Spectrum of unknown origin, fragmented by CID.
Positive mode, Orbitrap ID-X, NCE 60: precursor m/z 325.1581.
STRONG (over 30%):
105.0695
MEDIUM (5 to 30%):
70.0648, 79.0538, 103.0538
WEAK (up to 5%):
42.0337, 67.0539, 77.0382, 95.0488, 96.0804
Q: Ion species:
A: [M+H]+
Q: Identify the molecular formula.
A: C16H24N2O3S
Q: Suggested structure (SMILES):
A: O=S(=O)(CCc1ccccc1)NC1CN(C2CCOCC2)C1
